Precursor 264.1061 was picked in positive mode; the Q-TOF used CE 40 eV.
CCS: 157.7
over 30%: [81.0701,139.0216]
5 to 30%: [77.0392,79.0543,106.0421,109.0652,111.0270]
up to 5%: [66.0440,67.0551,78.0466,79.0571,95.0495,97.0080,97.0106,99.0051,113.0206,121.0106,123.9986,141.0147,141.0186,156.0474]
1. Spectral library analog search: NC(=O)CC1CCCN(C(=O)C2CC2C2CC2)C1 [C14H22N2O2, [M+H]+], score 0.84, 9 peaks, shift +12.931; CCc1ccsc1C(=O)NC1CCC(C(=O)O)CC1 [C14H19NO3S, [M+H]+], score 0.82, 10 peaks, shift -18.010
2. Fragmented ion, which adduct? [M+H-H2O]+
3. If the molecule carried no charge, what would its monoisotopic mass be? 281.1086
4. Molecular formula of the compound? C14H19NO3S
5. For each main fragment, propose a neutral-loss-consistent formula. 139.0216 C7H7OS+, 111.0270 C6H7S+, 109.0652 C7H9O+, 106.0421 C7H6O+, 81.0701 C6H9+, 79.0543 C6H7+, 77.0392 C6H5+
6. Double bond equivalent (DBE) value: 6
7. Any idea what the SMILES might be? CCc1ccsc1C(=O)NC1CCCCC1C(=O)O
